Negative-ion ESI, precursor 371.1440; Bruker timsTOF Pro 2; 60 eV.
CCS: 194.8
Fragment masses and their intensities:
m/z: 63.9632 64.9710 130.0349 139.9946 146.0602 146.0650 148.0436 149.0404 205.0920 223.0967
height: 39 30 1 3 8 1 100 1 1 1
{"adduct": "[M-H]-", "formula": "C20H24N2O3S", "name": "3-(cyclopentylsulfamoyl)-N-(2,3-dimethylphenyl)benzamide", "smiles": "Cc1cccc(NC(=O)c2cccc(S(=O)(=O)NC3CCCC3)c2)c1C"}
